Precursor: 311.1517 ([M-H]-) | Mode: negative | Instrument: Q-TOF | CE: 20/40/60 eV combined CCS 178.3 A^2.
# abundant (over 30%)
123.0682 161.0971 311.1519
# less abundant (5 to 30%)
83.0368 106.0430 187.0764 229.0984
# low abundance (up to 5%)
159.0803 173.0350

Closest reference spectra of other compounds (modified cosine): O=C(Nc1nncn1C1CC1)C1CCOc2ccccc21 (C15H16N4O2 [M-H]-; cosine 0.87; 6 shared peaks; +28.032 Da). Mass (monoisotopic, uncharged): 312.1586. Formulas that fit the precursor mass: C17H20N4O2 (+1.1 ppm), C10H17FN10O (+6.1 ppm), C13H26ClFN2O3 (-8.4 ppm); 31 CHNOPSFCl formulas within 10 ppm. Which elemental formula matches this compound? C17H20N4O2. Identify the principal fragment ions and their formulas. 161.0971 C11H13O-; 123.0682 C5H7N4-; 106.0430 C5H4N3-. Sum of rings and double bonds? 10. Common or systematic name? N-(4-cyclopropyl-4H-1,2,4-triazol-3-yl)-2,2-dimethyl-3,4-dihydro-2H-1-benzopyran-4-carboxamide. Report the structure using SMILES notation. CC1(C)CC(C(=O)Nc2nncn2C2CC2)c2ccccc2O1.
